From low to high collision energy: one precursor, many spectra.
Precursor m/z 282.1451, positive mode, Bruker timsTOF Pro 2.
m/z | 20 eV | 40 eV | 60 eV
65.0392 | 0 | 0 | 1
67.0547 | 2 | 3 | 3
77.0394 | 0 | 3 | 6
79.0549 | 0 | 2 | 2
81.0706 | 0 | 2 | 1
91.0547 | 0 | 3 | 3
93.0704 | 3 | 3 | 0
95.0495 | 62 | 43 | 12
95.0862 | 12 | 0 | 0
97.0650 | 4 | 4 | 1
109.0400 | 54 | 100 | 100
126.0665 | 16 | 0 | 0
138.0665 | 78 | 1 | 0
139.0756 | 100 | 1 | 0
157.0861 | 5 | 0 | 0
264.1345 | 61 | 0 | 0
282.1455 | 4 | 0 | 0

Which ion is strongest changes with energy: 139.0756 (C8H11O2+) at the low end, 109.0400 (C5H5N2O+) at the high end.
{"adduct": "[M+H]+", "formula": "C13H19N3O4", "smiles": "Cn1ccc(C(=O)NCC(C(=O)O)C2CCOCC2)n1"}
